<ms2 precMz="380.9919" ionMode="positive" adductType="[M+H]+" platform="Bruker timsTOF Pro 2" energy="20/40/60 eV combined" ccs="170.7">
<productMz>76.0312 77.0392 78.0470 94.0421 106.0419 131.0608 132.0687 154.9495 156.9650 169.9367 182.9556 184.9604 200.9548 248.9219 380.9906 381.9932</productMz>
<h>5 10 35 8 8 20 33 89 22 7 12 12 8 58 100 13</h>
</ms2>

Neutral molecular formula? C15H13BrN2O3S. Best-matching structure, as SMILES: c12ccccc1n(S(=O)(=O)c1cc(Br)ccc1OC)c(C)n2.
